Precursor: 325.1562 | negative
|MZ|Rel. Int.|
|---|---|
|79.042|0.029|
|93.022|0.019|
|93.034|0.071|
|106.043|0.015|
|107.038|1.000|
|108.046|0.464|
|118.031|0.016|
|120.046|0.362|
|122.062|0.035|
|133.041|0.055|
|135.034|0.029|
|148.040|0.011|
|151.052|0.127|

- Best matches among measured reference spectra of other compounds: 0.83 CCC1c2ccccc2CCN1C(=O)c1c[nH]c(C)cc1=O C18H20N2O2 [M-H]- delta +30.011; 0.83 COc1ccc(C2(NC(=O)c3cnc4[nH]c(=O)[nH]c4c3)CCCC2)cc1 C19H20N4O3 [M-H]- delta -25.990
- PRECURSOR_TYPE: [M-H]-
- Formula: C19H22N2O3
- What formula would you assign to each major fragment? 151.052 C7H7N2O2-, 133.041 C7H5N2O-, 122.062 C7H8NO-, 120.046 C7H6NO-, 108.046 C6H6NO-, 107.038 C6H5NO-, 93.034 C6H5O-
- What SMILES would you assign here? Cc1cc(=O)c(C(=O)NCc2cccc(OC3CCCC3)c2)c[nH]1
- Instrument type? Bruker timsTOF Pro 2
- CE: 60 eV
- CCS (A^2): 181.6
